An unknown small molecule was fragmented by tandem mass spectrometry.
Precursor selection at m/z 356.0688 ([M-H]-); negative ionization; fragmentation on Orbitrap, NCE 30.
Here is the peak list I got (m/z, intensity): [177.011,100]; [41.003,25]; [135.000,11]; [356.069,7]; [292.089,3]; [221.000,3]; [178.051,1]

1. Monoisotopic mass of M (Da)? 357.0768
2. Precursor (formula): C19H15ClNO4-
3. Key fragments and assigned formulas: 177.011 C10H6ClO-
4. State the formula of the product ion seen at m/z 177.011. C10H6ClO-
5. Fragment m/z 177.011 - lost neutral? C9H9NO3
6. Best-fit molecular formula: C19H16ClNO4
7. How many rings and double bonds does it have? 12
8. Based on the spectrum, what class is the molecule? Benzenoids > Benzene and substituted derivatives > Anilides
9. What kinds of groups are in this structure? amide, methoxy, benzene ring, furan, aryl chloride
10. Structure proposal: COc1cc(NC(=O)c2ccc(-c3ccc(Cl)cc3)o2)cc(OC)c1
